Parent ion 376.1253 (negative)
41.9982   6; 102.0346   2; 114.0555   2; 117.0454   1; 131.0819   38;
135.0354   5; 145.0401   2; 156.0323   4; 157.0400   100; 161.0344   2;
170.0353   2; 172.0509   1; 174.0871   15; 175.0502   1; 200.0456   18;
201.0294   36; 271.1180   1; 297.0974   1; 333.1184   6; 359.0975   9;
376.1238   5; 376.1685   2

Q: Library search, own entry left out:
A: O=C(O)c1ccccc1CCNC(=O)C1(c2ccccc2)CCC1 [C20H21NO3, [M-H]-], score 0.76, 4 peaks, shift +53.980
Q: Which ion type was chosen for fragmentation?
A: [M-H]-
Q: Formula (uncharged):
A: C16H19N5O6
Q: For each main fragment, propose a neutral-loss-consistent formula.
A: 201.0294 C10H5N2O3-, 157.0400 C9H5N2O-, 131.0819 C5H11N2O2-
Q: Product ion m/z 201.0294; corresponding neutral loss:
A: C6H13N3O3
Q: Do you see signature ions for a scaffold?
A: 41.9982 = cyanate
Q: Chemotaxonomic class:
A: Organic acids and derivatives / Carboxylic acids and derivatives
Q: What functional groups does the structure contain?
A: carboxylic acid, amide, urea, benzene ring, pyrimidine
Q: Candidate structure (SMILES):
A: NC(=O)NCCCC(NC(=O)Cn1c(=O)[nH]c2ccccc2c1=O)C(=O)O
Q: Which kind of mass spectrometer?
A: Orbitrap ID-X, MSn scans merged into one pseudo-MS2
Q: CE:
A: NCE 20/30/40/60 merged
